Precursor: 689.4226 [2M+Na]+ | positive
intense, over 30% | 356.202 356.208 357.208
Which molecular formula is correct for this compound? C17H27N5O2
Instrument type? Bruker timsTOF Pro 2
CE: 40 eV
Collision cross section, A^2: 260.2
